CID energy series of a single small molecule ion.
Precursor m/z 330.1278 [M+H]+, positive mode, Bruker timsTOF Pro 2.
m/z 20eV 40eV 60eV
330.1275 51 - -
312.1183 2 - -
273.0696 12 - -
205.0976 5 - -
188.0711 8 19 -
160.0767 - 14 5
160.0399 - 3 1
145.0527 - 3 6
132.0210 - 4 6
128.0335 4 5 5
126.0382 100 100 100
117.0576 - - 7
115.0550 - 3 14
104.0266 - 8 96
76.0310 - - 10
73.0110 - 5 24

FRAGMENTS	273.0696 C14H13N2O2S+; 188.0711 C11H10NO2+; 160.0767 C10H10NO+; 126.0382 C6H8NS+
FORMULA	C17H19N3O2S
SMILES	c1sc(CCNC(=O)c2ccc(C(=O)NC3CC3)cc2)nc1C
